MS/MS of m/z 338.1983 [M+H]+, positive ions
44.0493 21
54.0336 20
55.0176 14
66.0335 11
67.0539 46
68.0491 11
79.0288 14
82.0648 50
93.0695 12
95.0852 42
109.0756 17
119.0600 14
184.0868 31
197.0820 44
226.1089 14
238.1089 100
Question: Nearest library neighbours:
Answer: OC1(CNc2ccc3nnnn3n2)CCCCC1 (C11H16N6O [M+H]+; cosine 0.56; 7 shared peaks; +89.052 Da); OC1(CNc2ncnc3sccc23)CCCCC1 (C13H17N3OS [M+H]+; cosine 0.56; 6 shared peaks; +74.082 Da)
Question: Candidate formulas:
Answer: C16H24FN5O2 (-1.1 ppm), C19H23N5O (+2.3 ppm), C15H28FNO6 (+2.8 ppm), C15H31NO5S (-3.8 ppm); 12 CHNOPSFCl formulas within 5 ppm
Question: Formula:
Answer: C19H23N5O
Question: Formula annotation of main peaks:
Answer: 238.1089 C13H12N5+, 82.0648 C5H8N+, 67.0539 C5H7+
Question: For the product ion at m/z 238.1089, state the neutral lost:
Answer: C6H12O
Question: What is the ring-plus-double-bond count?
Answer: 11
Question: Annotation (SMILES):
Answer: c1(-c2ccccc2)nnc2ccc(N(C)CC3CCCCC3O)nn12
Question: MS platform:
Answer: Orbitrap ID-X
Question: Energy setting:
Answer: NCE 60%
